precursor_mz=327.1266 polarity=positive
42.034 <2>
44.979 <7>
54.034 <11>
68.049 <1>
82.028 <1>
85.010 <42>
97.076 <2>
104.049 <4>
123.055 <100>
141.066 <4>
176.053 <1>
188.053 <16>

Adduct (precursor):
[M+H]+
Formula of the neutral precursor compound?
C17H18N4OS
PRECURSOR_FORMULA:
C17H19N4OS+
Predicted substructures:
amide; benzene ring; pyrazole; thiazole
Structural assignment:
c1cccc(-c2nc(CCNC(=O)c3cc(C)nn3C)cs2)c1
Which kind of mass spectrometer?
Orbitrap ID-X
Energy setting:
60% (normalized)
